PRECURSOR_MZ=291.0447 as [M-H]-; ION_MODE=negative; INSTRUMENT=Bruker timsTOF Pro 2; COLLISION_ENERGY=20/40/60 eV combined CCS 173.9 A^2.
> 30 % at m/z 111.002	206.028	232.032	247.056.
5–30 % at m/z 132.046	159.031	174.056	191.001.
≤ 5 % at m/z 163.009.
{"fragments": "247.056 C12H11N2O2S-; 232.032 C11H8N2O2S-; 132.046 C8H6NO-; 111.002 C4H3N2S-", "neutral_losses": "CO2 (carbon dioxide) to 247.056", "formula": "C13H12N2O4S", "groups": "carboxylic acid; amide; methoxy; benzene ring; thiazole", "smiles": "COc1cccc(C(=O)NCc2nc(C(=O)O)cs2)c1", "name": "2-{[(3-methoxyphenyl)formamido]methyl}-1,3-thiazole-4-carboxylic acid"}
